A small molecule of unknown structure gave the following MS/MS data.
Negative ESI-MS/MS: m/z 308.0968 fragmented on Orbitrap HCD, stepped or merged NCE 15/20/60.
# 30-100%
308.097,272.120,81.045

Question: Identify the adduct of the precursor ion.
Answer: [M+Cl]-
Question: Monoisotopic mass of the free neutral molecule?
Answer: 273.1277
Question: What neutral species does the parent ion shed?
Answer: ClH (hydrogen chloride) to 272.120
Question: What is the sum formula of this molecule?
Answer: C15H16FN3O
Question: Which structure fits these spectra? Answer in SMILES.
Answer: CC1(c2ccc(F)cc2)CC1NC(=O)Cc1ccn[nH]1
